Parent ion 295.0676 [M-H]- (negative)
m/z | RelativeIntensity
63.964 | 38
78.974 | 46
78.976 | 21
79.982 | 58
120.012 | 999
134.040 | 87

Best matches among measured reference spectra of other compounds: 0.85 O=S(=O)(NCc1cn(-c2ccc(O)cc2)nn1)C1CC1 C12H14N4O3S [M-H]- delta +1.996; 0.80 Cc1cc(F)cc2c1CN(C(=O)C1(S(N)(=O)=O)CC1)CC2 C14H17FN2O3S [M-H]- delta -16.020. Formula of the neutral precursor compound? C12H13FN4O2S. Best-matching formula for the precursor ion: C12H12FN4O2S-. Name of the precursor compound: N-{[1-(4-fluorophenyl)-1H-1,2,3-triazol-4-yl]methyl}cyclopropanesulfonamide. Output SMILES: S(=O)(=O)(NCc1cn(-c2ccc(F)cc2)nn1)C1CC1. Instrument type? Bruker timsTOF Pro 2. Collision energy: 20/40/60 eV combined. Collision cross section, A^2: 171.8.
